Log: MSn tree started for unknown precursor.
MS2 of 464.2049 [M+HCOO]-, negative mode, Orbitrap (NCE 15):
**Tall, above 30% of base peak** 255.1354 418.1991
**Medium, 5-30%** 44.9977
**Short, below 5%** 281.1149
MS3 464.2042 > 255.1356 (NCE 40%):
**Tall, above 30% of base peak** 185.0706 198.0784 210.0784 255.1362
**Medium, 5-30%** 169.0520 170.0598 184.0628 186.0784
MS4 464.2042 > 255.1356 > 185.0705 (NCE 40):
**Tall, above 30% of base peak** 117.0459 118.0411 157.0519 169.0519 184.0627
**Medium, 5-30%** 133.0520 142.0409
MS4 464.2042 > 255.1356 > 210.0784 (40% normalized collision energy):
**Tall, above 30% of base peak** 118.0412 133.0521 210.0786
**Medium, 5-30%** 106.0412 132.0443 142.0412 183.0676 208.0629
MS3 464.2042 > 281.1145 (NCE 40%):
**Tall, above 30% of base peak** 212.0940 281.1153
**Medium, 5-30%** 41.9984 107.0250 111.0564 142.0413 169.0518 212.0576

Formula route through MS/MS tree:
C23H26N7O4- -(C9H13NO3)-> C14H13N6O-
Based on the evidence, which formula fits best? C22H25N7O2. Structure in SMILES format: CCOc1ccccc1NC(=O)N1CCN(c2ccc(Nc3cccnc3)nn2)CC1.
